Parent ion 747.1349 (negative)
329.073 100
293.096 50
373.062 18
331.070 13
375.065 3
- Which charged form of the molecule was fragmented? [2M-H]-
- Neutral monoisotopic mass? 374.0703
- Give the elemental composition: C15H19ClN2O5S
- Which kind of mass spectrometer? Bruker timsTOF Pro 2
- CE: 40 eV
- Collision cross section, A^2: 257.7
